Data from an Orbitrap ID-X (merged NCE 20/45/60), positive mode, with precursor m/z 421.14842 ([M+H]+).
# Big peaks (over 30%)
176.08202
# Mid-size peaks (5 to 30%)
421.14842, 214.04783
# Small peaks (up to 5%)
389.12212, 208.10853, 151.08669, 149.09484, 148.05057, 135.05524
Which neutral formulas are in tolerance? C20H19F3N4O3 (+0.5 ppm), C18H21F5N4S (+1.0 ppm), C17H28F4O3S2 (-1.1 ppm), C15H22F2N6O4S (+4.8 ppm); 100 CHNOPSFCl formulas within 5 ppm
MolecularFormula: C20H19F3N4O3
Which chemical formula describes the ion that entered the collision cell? C20H20F3N4O3+
Double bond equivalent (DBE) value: 12
Connectivity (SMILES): c1cc(N(C)CCOC)ncc1NC(=O)c1nc(-c2ccccc2)oc1C(F)(F)F
Which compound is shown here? DGAT1-IN-3
